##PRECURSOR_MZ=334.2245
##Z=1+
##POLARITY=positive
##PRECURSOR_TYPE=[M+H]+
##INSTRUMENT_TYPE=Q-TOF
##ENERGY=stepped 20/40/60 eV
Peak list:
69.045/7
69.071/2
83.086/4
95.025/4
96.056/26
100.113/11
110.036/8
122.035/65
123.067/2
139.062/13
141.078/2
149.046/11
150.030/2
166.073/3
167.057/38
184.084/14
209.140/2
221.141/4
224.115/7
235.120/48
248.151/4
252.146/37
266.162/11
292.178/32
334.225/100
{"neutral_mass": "333.2165", "formula": "C17H27N5O2", "groups": "amide; urea; pyrazole", "smiles": "C=CCC(CC)NC(=O)Nc1cnn(CC(=O)NC2CCCC2)c1"}
